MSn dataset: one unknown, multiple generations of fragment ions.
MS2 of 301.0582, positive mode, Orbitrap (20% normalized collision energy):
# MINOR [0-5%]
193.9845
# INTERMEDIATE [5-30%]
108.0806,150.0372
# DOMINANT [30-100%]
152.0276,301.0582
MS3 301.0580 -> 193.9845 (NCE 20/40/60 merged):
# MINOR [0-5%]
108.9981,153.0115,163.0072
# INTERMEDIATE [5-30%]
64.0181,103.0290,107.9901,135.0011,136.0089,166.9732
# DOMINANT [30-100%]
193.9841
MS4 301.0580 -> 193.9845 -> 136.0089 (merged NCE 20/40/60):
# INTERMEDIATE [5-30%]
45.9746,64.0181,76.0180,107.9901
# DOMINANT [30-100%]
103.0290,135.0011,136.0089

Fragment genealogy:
C14H13N4S2+ -(C7H9N)-> C7H4N3S2+ -(CNS)-> C6H4N2S+
ADDUCT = [M+H]+
FORMULA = C14H12N4S2
SMILES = Cc1ccc(NC(=S)Nc2ccc3nsnc3c2)cc1
